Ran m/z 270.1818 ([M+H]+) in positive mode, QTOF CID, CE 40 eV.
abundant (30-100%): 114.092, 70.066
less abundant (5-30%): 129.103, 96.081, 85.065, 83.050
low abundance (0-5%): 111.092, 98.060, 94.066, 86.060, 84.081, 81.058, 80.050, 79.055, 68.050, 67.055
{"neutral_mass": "269.1739", "diagnostic_ions": "70.066 = pyrrolinium (proline/pyrrolidine immonium)", "formula": "C13H23N3O3", "rdbe": "4", "smiles": "CNC(=O)C1CCCN1C(=O)CNCC1CCCO1"}
